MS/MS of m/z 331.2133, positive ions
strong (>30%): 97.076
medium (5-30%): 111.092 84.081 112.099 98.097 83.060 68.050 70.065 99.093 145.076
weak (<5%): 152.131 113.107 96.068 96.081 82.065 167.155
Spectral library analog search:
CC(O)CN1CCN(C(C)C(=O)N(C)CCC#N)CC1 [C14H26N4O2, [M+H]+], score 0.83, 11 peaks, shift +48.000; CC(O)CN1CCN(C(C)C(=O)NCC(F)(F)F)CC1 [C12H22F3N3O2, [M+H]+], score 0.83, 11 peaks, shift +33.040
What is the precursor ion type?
[M+H]+
Which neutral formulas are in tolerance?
C9H28FN8O2P (+1.0 ppm), C18H26N4O2 (+1.4 ppm), C18H34OS2 (+2.8 ppm); 20 CHNOPSFCl formulas within 10 ppm
Chemical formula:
C18H26N4O2
Formula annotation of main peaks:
112.099 C6H12N2+, 111.092 C6H11N2+, 98.097 C6H12N+, 97.076 C5H9N2+, 84.081 C5H10N+, 83.060 C4H7N2+, 70.065 C4H8N+, 68.050 C4H6N+
Loss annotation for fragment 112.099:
C12H15N2O2
Equivalents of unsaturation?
8
Which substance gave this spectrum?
N-(2-cyanophenyl)-2-[4-(2-hydroxy-2-methylpropyl)piperazin-1-yl]propanamide
Which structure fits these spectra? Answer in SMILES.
CC(C(=O)Nc1ccccc1C#N)N1CCN(CC(C)(C)O)CC1
Instrument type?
Bruker timsTOF Pro 2
Energy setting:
60 eV
Collision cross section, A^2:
180.3
